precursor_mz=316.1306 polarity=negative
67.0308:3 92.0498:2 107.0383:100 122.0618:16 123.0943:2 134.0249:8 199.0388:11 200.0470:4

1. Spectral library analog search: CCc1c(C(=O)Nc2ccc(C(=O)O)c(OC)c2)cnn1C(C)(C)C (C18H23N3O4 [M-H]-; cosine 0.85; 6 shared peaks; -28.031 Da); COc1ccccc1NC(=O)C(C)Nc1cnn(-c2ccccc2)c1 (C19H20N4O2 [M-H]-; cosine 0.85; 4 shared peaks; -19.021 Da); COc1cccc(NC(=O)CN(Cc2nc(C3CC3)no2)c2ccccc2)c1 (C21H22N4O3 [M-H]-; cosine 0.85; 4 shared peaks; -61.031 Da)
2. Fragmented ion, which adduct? [M-H]-
3. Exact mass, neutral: 317.1376
4. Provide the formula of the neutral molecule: C16H19N3O4
5. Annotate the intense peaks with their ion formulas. 200.0470 C10H6N3O2-; 134.0249 C7H4NO2-; 122.0618 C7H8NO-; 107.0383 C6H5NO-; 67.0308 C3H3N2-
6. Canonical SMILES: COc1cc(NC(=O)c2cnn(C(C)(C)C)c2)ccc1C(=O)O
7. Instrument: Bruker timsTOF Pro 2
8. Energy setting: 60 eV
9. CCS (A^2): 186.2
